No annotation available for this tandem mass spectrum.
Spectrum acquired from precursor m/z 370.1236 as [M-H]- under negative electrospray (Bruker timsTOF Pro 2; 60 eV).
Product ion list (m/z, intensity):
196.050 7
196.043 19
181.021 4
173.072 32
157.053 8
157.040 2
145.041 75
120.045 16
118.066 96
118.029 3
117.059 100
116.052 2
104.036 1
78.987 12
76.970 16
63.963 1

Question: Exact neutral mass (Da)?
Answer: 371.1304
Question: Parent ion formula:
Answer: C19H20N3O3S-
Question: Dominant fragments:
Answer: 196.043 C9H10NO2S-, 173.072 C10H9N2O-, 145.041 C8H5N2O-, 118.066 C8H8N-, 117.059 C8H7N-
Question: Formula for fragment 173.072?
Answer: C10H9N2O-
Question: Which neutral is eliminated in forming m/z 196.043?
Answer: C10H10N2O
Question: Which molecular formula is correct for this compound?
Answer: C19H21N3O3S
Question: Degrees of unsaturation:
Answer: 11
Question: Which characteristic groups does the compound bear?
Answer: aniline nitrogen; sulfonamide; benzene ring
Question: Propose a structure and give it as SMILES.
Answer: O=S(C)(=O)Nc1ccc(C(C)Nc2ccc3oc(C4CC4)nc3c2)cc1
Question: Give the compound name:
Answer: N-(4-{1-[(2-cyclopropyl-1,3-benzoxazol-5-yl)amino]ethyl}phenyl)methanesulfonamide
